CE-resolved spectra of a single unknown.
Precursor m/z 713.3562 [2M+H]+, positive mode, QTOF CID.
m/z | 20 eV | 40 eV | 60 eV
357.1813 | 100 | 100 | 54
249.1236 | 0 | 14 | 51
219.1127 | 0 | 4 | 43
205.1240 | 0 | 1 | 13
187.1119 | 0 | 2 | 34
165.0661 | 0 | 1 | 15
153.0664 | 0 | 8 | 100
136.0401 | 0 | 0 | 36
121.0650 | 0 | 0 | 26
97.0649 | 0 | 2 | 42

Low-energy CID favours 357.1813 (C20H25N2O4+), whereas high-energy CID favours 153.0664 (C7H9N2O2+).
1. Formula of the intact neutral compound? C20H24N2O4
2. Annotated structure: COc1ccccc1C1(CNC(=O)c2ccn(C)c(=O)c2)CCOCC1
